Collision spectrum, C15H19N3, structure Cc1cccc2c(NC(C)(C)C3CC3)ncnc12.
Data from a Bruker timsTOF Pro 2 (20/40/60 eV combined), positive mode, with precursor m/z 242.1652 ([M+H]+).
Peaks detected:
strong (above 30% of base peak): 160.0874. medium (5-30%): 89.0391, 116.0499, 143.0607, 242.1654. weak (below 5%): 142.0529.
Collision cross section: 158.6
